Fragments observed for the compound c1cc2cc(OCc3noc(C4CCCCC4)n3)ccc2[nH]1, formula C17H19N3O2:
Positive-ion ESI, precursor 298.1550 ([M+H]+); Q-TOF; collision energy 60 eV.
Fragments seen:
tall [above 30% of base peak]: 104.0503, 116.0503, 119.0613, 143.0612, 147.0562. medium [5-30%]: 83.0862, 118.0660, 132.0454, 141.0455, 146.0609, 158.0715.
Ion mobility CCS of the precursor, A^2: 175.9
